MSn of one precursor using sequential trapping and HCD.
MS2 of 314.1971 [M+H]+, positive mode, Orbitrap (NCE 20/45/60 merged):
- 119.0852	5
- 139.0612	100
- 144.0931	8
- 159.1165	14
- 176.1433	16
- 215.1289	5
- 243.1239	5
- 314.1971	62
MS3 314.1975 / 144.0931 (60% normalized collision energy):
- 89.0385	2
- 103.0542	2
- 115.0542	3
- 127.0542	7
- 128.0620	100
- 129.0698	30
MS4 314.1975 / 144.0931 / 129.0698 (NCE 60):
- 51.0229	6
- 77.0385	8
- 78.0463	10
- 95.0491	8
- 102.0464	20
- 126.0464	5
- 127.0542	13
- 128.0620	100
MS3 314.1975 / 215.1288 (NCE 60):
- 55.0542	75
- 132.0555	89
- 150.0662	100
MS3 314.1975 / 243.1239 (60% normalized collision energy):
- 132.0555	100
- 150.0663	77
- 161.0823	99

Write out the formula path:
C17H24N5O+, minus C6H12N5O gives C11H12+, minus CH3 gives C10H9+
FORMULA	C17H23N5O
NAME	N-(1,5-dimethyl-1H-1,2,4-triazol-3-yl)-3-(2,4-dimethylphenyl)pyrrolidine-1-carboxamide
SMILES	Cc1ccc(C2CCN(C(=O)Nc3nc(C)n(C)n3)C2)c(C)c1
